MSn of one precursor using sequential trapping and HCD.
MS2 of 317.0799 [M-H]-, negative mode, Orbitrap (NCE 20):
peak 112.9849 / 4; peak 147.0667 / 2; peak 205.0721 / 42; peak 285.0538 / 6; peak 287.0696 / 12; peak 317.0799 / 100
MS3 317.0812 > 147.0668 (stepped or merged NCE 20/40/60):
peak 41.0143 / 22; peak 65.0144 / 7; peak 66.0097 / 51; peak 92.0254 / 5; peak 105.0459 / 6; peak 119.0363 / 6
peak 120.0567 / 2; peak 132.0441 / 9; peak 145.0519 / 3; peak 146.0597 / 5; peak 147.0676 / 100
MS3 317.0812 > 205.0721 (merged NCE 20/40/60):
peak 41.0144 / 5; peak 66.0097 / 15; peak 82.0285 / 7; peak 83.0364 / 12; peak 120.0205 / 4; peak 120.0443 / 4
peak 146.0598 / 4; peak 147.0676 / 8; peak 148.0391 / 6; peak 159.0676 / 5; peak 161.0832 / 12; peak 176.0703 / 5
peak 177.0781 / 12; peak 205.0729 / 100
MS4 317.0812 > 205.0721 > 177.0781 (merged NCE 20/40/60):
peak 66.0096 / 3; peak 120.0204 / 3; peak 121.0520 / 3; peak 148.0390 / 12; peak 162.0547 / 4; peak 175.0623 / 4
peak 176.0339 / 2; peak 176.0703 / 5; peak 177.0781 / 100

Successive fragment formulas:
C15H14ClN4O2- -(C8H7ClO2)-> C7H7N4-
C15H14ClN4O2- -(C6H5Cl)-> C9H9N4O2- -(CO)-> C8H9N4O-
Top-ranked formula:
C15H15ClN4O2
Suggested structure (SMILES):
CCC1=C(C(=O)OC)C(c2ccccc2Cl)N2NC=NC2=N1
